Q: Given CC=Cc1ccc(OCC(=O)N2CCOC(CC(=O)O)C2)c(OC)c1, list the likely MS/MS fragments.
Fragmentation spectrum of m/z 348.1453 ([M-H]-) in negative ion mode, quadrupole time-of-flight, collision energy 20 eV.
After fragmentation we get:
**small, <5%** 126.056 / 144.067 / 189.056
**medium, 5-30%** 148.053
**large, >30%** 163.076 / 221.082 / 348.145
